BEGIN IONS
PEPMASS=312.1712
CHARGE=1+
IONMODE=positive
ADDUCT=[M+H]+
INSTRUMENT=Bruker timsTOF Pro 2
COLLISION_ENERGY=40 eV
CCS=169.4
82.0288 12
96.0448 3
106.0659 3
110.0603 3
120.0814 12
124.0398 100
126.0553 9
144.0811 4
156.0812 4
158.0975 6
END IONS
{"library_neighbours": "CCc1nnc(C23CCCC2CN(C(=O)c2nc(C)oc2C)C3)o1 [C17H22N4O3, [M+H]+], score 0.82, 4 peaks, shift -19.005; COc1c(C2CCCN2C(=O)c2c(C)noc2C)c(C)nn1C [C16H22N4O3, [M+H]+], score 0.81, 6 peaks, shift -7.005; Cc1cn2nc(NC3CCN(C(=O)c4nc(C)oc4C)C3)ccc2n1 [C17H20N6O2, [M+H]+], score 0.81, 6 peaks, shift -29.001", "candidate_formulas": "C11H21N9S (-0.4 ppm), C12H27Cl2N5 (-1.4 ppm), C18H21N3O2 (+1.8 ppm), C12H26ClN3O4 (+8.8 ppm); 26 CHNOPSFCl formulas within 10 ppm", "formula": "C18H21N3O2", "smiles": "Cc1nc(C(=O)N2CC3CN(c4ccccc4)CC3C2)c(C)o1"}
